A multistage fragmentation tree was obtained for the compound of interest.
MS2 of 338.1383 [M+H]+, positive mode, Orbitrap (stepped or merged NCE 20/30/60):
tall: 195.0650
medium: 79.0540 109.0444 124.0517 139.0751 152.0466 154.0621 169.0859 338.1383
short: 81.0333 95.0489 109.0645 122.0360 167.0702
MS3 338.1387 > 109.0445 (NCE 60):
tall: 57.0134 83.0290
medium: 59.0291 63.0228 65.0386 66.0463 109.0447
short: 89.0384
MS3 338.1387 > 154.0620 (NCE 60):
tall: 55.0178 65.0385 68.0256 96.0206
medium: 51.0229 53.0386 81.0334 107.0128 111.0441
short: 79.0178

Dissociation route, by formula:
C20H20NO4+ -(C12H10NO)-> C8H10O3+
Which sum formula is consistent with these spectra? C20H19NO4
Candidate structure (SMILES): COc1cc(C(=O)Nc2ccc3ccccc3c2)cc(OC)c1OC
